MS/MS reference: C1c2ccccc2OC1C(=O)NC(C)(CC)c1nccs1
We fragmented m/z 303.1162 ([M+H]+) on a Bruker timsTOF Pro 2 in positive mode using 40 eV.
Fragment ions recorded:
MZ,height,assignment
140.0536,100,C7H10NS+
125.0299,10,C6H7NS+
112.0219,4,C5H6NS+
98.0065,18,
Collision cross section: 167.8
